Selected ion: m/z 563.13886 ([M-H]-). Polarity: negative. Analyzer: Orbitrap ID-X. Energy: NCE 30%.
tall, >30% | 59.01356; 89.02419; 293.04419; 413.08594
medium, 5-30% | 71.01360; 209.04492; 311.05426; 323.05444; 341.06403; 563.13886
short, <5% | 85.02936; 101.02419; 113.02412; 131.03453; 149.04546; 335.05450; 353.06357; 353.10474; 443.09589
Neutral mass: 564.1479. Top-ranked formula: C26H28O14. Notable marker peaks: 113.02412 = hexuronic-acid or hexose ring fragment; 59.01356 = acetate or sugar cross-ring ion. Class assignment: Flavonoids / Flavonoid glycosides. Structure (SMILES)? O=c1cc(-c2ccc(O)cc2)oc2cc(O)c(C3OC(CO)C(O)C(O)C3OC3OCC(O)C(O)C3O)c(O)c12. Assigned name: Isovitexin 2''-O-arabinoside.
